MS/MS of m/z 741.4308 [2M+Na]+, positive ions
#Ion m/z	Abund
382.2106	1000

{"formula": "C20H29N3O3", "fragments": "382.2106 C20H29N3NaO3+", "instrument": "Bruker timsTOF Pro 2", "collision_energy": "40 eV", "ccs": "274.6"}
